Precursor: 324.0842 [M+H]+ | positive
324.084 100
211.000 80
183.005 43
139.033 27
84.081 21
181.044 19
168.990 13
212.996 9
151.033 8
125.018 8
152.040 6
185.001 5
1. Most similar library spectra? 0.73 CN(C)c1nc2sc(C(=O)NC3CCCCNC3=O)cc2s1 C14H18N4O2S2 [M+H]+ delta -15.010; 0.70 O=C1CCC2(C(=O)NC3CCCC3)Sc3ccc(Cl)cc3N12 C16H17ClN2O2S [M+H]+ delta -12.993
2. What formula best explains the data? C14H17N3O2S2
3. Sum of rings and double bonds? 8
4. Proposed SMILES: Cc1csc2nc(CSC3CCCCNC3=O)cc(=O)n12
5. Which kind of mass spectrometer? Bruker timsTOF Pro 2
6. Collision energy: 20/40/60 eV combined
7. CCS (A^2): 169.6
